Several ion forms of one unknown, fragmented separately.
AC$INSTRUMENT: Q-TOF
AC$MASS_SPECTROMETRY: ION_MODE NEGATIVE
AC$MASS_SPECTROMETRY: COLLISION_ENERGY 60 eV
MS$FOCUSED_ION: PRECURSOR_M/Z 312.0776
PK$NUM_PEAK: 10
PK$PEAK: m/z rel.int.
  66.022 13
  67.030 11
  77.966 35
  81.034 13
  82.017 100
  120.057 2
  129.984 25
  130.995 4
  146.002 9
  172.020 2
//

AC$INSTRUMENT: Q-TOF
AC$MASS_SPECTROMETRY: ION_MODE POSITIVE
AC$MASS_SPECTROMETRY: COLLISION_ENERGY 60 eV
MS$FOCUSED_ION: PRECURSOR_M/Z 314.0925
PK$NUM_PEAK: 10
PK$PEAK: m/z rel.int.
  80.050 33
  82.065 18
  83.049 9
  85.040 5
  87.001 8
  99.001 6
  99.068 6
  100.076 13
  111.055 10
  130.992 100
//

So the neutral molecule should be 313.0849 from 312.0776 as [M-H]-, 313.0852 from 314.0925 as [M+H]+.
Molecular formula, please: C11H15N5O4S. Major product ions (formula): from the [M+H]+ precursor, 130.992 C3H3N2O2S+; 111.055 C5H7N2O+; 100.076 C5H10NO+; 82.065 C5H8N+; 80.050 C5H6N+. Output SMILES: Cc1noc(C2CCC(CNS(=O)(=O)c3c[nH]cn3)O2)n1.
